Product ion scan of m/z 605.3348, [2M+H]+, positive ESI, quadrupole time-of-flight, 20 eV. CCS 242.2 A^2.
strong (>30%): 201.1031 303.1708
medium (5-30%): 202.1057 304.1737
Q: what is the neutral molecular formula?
C17H22N2O3
Which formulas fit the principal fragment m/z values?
303.1708 C17H23N2O3+; 201.1031 C12H13N2O+
Identify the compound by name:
1-({4-[(oxan-4-yloxy)methyl]phenyl}methyl)-3-(prop-2-yn-1-yl)urea
Any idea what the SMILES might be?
C#CCNC(=O)NCc1ccc(COC2CCOCC2)cc1
